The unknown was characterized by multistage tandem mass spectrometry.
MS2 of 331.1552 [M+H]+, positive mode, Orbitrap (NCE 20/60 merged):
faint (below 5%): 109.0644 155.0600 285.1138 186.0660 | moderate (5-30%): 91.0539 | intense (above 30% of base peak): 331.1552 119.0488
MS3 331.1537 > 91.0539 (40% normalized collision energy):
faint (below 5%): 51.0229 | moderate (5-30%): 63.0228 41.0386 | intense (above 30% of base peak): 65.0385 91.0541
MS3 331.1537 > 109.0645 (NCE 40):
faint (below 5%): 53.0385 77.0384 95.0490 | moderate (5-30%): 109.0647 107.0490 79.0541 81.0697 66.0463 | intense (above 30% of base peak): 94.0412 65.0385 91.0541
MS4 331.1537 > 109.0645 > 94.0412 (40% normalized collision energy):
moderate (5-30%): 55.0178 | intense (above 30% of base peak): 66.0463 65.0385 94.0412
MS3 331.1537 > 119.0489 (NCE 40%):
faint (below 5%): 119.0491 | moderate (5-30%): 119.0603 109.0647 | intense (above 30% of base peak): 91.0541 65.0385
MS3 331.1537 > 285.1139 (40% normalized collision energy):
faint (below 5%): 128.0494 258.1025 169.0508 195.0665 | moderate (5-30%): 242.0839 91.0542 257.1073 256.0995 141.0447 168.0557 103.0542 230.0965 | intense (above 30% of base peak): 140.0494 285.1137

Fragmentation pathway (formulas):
C20H19N4O+ -(C13H12N4O)-> C7H7+
C20H19N4O+ -(C12H12N4)-> C8H7O+
C20H19N4O+ -(C2H6O)-> C18H13N4+
FORMULA: C20H18N4O
SMILES: CCn1nc(NC(=O)c2ccc(C)cc2)c2cc3ccccc3nc21
NAME: N-(1-ethylpyrazolo[3,4-b]quinolin-3-yl)-4-methylbenzamide
